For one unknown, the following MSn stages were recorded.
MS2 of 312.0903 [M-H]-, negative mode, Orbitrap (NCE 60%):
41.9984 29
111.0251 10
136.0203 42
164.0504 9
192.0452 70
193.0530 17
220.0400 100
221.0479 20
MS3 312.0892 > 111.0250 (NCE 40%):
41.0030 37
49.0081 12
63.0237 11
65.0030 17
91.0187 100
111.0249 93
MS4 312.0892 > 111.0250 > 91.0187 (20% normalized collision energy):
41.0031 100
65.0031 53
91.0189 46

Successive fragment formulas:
C15H11FN5O2- -(C9H7N5O)-> C6H4FO- -(FH)-> C6H3O-
1. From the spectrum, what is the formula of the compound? C15H12FN5O2
2. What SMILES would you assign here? Fc1cc(OC)ccc1C(=O)Nc1cccc(-c2nn[nH]n2)c1
